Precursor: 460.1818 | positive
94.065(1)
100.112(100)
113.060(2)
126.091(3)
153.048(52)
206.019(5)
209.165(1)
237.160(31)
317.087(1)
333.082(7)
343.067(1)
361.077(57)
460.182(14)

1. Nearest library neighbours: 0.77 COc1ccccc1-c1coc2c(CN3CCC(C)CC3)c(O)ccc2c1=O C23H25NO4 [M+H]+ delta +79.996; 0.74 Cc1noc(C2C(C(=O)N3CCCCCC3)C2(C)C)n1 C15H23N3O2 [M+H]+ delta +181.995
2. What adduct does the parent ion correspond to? [M+H]+
3. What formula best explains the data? C22H26FN5O3S
4. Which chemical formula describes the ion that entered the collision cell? C22H27FN5O3S+
5. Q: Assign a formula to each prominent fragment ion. 361.077 C16H14FN4O3S+, 333.082 C15H14FN4O2S+, 237.160 C13H21N2O2+, 206.019 C9H5FN3S+, 126.091 C7H12NO+, 100.112 C6H14N+
6. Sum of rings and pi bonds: 12
7. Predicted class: Benzenoids > Benzene and substituted derivatives > Anilides
8. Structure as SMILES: CC1CCN(C(=O)C2CCCN(C(=O)c3nnc(C(=O)Nc4ccc(F)cc4)s3)C2)CC1
9. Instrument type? Orbitrap ID-X
10. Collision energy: NCE 30
